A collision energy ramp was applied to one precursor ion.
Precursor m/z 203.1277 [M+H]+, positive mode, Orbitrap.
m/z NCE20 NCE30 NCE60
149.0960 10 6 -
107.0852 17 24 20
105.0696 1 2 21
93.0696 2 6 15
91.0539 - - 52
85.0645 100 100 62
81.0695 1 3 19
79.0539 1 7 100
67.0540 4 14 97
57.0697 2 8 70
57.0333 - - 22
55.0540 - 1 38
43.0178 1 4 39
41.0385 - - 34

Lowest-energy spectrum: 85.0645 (C5H9O+) on top. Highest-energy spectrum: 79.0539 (C6H7+) on top.
Identify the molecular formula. C10H18O4. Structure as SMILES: CC(O)CCC(O)CC1CCC(=O)O1.
